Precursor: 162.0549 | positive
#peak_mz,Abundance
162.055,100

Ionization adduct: [M+H]+. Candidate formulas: C9H7NO2 (-0.3 ppm), C4H8ClN5 (+5.0 ppm). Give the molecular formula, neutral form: C9H7NO2. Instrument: Orbitrap ID-X. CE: 20% (normalized).
